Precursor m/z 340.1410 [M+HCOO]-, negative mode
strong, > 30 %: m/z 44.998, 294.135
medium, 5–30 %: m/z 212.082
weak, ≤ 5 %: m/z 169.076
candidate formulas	C16H25NS2 (-0.2 ppm), C16H17N5O (-1.7 ppm), C11H17F4N5 (+2.7 ppm); 10 CHNOPSFCl formulas within 5 ppm
formula	C16H17N5O
neutral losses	CH2O2 (formic acid from the adduct) to 294.135
smiles	Cn1nccc1C(=O)NCCc1cnn(-c2ccccc2)c1
instrument	Orbitrap ID-X
collision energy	NCE 20%
